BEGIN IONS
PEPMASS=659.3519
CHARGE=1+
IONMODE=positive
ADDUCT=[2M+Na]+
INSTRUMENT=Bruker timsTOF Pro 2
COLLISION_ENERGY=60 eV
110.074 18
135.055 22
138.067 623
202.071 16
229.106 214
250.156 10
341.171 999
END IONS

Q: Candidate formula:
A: C15H22N6O2
Q: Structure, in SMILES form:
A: CC(C)c1nc(C2CCCN2C(=O)CCCn2cncn2)no1
